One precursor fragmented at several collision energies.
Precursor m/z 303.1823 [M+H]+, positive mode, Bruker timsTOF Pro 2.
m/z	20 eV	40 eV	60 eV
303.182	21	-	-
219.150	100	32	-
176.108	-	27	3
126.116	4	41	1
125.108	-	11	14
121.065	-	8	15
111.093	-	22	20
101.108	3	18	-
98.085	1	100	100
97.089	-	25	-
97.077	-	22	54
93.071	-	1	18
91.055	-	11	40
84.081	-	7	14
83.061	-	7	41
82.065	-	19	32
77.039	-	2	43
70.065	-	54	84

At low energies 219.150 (C13H19N2O+) dominates the spectrum; 98.085 (C5H10N2+) does so at high energies.
fragments: 219.150 C13H19N2O+, 176.108 C11H14NO+, 126.116 C7H14N2+, 125.108 C7H13N2+, 121.065 C8H9O+, 111.093 C6H11N2+, 101.108 C5H13N2+, 98.085 C5H10N2+
formula: C16H22N4O2
smiles: Cc1nnc(CN2CCN(CCOc3ccccc3)CC2)o1
